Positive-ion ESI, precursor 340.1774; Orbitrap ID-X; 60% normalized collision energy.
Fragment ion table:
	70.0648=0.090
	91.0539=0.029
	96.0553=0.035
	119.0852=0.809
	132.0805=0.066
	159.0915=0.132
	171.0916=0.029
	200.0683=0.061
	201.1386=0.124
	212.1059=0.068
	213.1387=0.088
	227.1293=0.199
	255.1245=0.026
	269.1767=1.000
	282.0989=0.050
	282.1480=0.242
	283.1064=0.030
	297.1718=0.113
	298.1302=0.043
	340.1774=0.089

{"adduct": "[M+H]+", "precursor_ion": "C18H22N5O2+", "formula": "C18H21N5O2", "groups": "aniline nitrogen, benzene ring, imidazole, pyrimidine", "smiles": "Cc1cc(C)cc(N2CC(C)Cn3c2nc2c3c(=O)[nH]c(=O)n2C)c1"}
